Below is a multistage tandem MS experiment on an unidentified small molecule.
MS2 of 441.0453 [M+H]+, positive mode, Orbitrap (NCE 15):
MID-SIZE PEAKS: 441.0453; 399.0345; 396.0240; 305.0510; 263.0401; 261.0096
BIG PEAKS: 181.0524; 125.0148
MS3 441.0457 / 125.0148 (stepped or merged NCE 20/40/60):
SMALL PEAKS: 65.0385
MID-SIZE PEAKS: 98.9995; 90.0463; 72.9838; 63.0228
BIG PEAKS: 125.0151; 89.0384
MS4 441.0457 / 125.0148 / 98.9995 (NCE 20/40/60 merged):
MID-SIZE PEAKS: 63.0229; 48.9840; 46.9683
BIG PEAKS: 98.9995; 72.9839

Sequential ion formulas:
C17H18ClN4O4S2+, minus C10H12N4O4S2 gives C7H6Cl+, minus C2H2 gives C5H4Cl+
{"formula": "C17H17ClN4O4S2", "smiles": "Cc1nc(-c2cc(S(=O)(=O)NCC(=O)NCc3ccccc3Cl)c(C)s2)no1", "name": "N-[(2-CHLOROPHENYL)METHYL]-2-[2-METHYL-5-(5-METHYL-1,2,4-OXADIAZOL-3-YL)THIOPHENE-3-SULFONAMIDO]ACETAMIDE"}
